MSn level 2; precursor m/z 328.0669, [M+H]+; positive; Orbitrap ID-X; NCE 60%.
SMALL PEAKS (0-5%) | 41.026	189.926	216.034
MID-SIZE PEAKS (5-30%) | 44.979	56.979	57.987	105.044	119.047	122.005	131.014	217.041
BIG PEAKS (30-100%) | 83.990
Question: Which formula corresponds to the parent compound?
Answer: C15H10FN5OS
Question: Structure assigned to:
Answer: 4-fluorophenyl [6-(3-pyridinyl)[1,2,4]triazolo[3,4-b][1,3,4]thiadiazol-3-yl]methyl ether
Question: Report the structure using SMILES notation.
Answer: Fc1ccc(OCc2nnc3sc(-c4cccnc4)nn23)cc1
